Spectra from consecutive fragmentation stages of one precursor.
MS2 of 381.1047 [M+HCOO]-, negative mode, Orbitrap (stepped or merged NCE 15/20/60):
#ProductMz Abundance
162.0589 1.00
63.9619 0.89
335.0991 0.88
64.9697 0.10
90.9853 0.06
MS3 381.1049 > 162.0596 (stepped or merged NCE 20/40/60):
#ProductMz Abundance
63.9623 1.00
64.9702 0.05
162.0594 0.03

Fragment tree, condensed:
C13H19F2N4O5S- -(C7H7F2N3O3)-> C6H12NO2S-
Q: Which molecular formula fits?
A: C12H18F2N4O3S
Q: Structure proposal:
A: CC1CCN(C(=O)Nc2cnn(CC(F)F)c2)CCS1(=O)=O
